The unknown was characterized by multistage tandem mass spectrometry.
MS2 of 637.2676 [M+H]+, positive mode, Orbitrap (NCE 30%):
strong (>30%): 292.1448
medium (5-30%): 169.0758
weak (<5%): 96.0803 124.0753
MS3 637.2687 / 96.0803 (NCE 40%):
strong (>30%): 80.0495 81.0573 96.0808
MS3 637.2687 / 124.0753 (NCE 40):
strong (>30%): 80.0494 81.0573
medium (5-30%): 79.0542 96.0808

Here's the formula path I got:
C32H36F3N8OS+, minus C26H26F3N7OS gives C6H10N+
C32H36F3N8OS+, minus C25H26F3N7S gives C7H10NO+
1. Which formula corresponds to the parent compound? C32H35F3N8OS
2. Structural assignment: CNc1nc(NC2CCN(Cc3ccc4c(cc(C#N)n4CC45CC(NC=O)(C4)C5)c3C)CC2)c2cc(CC(F)(F)F)sc2n1
